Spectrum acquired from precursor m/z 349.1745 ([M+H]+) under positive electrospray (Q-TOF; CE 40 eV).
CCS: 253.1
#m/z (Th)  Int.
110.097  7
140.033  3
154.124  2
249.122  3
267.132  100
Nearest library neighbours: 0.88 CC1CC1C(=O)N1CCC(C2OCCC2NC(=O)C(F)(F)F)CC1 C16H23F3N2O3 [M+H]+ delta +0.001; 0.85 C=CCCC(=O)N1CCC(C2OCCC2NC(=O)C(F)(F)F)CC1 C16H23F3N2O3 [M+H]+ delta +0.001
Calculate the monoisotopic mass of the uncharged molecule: 348.1661
Which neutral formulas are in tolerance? C11H21FN8O4 (+0.7 ppm), C16H23F3N2O3 (+3.3 ppm), C20H26FO2P (+5.1 ppm), C9H20F4N8O2 (+7.7 ppm); 55 CHNOPSFCl formulas within 10 ppm
Formula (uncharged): C16H23F3N2O3
Enter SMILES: O=C(C1CCC1)N1CCC(C2OCCC2NC(=O)C(F)(F)F)CC1
